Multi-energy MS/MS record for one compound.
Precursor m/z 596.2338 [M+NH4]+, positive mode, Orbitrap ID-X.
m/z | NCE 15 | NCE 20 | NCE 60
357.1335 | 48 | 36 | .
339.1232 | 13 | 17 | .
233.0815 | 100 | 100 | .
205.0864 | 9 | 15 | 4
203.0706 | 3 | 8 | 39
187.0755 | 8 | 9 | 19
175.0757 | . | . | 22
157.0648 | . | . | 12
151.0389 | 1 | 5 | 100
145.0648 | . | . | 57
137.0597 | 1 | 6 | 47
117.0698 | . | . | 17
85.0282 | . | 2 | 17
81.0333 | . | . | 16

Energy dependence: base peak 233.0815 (C13H13O4+) at low CE -> 151.0389 (C8H7O3+) at high CE.
1. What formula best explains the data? C28H34O13
2. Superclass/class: Lignans, neolignans and related compounds / Lignan glycosides
3. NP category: Shikimates and Phenylpropanoids > Lignans
4. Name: 8-Hydroxypinoresinol-acetat
5. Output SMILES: C(O)C1OC(Oc2ccc(C3OCC4C(c5ccc(O)c(OC)c5)OCC34OC(C)=O)cc2OC)C(O)C(O)C1O
